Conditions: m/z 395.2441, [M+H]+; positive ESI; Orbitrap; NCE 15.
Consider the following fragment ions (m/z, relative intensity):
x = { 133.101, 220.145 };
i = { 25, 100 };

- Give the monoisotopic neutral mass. 394.2369
- Which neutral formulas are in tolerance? C23H30N4O2 (-0.1 ppm), C20H34ClF3N2 (+1.4 ppm), C18H31ClN8 (+2.0 ppm), C22H35ClN2O2 (-4.8 ppm); 24 CHNOPSFCl formulas within 5 ppm
- Suggest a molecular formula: C23H30N4O2
- Annotated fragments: 220.145 C12H18N3O+; 133.101 C10H13+
- Any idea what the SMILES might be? Cc1cc(C)c(CNC(=O)N2CCN(C(C(N)=O)c3ccccc3)CC2)c(C)c1
